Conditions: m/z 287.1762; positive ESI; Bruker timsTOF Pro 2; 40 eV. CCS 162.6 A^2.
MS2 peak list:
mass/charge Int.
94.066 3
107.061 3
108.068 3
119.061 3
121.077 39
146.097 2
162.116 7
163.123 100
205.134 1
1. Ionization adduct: [M+H]+
2. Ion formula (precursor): C17H23N2O2+
3. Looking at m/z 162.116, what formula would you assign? C10H14N2+
4. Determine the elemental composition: C17H22N2O2
5. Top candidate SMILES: CC(=O)N1CC(C)CN(C(=O)C2CCC2)c2ccccc21
